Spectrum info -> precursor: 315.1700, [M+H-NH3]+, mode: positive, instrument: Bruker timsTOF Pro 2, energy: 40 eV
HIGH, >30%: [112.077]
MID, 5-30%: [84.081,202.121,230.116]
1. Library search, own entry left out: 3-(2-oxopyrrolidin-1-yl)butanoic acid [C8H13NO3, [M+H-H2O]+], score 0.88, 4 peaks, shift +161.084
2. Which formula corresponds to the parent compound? C18H25N3O3
3. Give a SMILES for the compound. CC(C)(NC(=O)C1CCCN(C(=O)Cc2ccccc2)C1)C(N)=O
